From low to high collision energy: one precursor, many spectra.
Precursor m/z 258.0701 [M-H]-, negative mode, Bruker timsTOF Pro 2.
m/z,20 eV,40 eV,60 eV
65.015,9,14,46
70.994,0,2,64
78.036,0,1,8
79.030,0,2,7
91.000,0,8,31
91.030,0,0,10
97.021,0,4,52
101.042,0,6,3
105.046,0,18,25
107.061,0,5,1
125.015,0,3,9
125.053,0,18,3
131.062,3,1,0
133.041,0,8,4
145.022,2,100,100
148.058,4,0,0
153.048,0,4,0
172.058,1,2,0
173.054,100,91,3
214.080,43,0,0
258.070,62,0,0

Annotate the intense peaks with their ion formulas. 214.080 C9H10F2N3O-, 91.000 C3HF2O-, 70.994 C3FO-, 65.015 C3HN2-
Proposed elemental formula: C10H11F2N3O3
2D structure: O=C(O)c1cc(NC(=O)C2(C(F)F)CCC2)n[nH]1
